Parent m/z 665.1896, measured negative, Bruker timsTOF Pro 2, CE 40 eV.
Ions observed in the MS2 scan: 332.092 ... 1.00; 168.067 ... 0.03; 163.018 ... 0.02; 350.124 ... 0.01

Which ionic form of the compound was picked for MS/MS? [2M-H]-
Monoisotopic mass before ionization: 333.0988
Formula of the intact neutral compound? C15H15F4NO3
Precursor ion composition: C30H29F8N2O6-
Write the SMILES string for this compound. O=C(NC1CCC(C(=O)O)CC1)c1ccc(F)cc1C(F)(F)F
Which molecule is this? 4-[4-fluoro-2-(trifluoromethyl)benzamido]cyclohexane-1-carboxylic acid
